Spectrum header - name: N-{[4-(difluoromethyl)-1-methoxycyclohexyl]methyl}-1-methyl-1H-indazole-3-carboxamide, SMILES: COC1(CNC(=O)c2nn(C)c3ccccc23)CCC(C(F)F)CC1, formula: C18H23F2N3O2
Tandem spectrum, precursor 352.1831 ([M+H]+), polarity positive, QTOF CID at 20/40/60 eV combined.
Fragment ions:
Peak: 77.039, Intensity: 0.03 | Peak: 104.050, Intensity: 0.04 | Peak: 125.077, Intensity: 0.03 | Peak: 145.083, Intensity: 0.03 = C8H11F2+ | Peak: 159.056, Intensity: 1.00 | Peak: 176.083, Intensity: 0.18 | Peak: 320.158, Intensity: 0.23 = C17H20F2N3O+
CCS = 184.4
